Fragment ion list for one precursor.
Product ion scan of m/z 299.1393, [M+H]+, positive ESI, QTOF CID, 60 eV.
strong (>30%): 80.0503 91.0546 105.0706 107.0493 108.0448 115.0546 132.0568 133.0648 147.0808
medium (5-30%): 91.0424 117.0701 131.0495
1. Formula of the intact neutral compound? C17H18N2O3
2. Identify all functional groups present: amide, phenol, methoxy, benzene ring, pyridine
3. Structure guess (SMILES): COc1ccc2c(c1)C(C(=O)NCc1ccc(O)nc1)CC2
4. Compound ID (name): N-[(6-hydroxypyridin-3-yl)methyl]-6-methoxy-2,3-dihydro-1H-indene-1-carboxamide
